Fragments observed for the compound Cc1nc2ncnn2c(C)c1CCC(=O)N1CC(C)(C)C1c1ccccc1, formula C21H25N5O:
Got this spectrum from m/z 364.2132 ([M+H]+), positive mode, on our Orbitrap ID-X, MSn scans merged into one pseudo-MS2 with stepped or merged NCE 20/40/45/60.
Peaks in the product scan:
(65.0385, 5) [C5H5+] (161.0822, 69) [C8H9N4+] (163.0614, 9) (185.0823, 10) [C10H9N4+] (203.0929, 100) [C10H11N4O+] (232.1197, 7) [C11H14N5O+] (308.1508, 5) [C17H18N5O+] (364.2130, 28) [C21H26N5O+]
